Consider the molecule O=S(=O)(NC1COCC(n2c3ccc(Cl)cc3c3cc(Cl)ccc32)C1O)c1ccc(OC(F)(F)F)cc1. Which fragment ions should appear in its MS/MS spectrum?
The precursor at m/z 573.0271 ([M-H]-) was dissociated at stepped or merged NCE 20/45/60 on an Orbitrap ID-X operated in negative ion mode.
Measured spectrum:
84.9902 -> I=67 = CF3O-; 224.9830 -> I=88; 233.9874 -> I=90; 239.9939 -> I=22; 266.0087 -> I=4; 275.9977 -> I=9; 338.0303 -> I=6; 573.0249 -> I=100 = C24H18Cl2F3N2O5S-
